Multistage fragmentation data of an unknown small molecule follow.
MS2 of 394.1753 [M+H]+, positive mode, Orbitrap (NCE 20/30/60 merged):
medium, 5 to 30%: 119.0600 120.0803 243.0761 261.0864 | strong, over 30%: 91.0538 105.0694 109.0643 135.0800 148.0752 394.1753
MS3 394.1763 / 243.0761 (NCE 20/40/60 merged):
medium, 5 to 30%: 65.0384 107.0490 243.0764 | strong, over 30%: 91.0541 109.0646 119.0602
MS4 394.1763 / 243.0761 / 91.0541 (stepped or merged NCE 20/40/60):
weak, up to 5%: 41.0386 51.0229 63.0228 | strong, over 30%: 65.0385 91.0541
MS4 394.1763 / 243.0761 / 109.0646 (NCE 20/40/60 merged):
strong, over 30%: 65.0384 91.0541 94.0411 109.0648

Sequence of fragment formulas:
C22H24N3O4+, minus C9H13NO gives C13H11N2O3+, minus C6H4N2O3 gives C7H7+
C22H24N3O4+, minus C9H13NO gives C13H11N2O3+, minus C6H2N2O2 gives C7H9O+
Q: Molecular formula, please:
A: C22H23N3O4
Q: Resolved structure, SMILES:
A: COc1ccccc1CCNC(=O)c1nn(-c2ccccc2C)c(=O)cc1OC
